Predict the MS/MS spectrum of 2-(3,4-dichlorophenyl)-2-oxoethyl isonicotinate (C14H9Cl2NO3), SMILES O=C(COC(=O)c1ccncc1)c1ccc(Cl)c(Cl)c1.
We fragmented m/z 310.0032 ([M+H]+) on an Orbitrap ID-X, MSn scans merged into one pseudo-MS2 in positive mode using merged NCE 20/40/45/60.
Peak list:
53.039	13
79.041	19
80.049	30
96.044	19
122.999	4
124.039	75
158.976	19
310.003	100
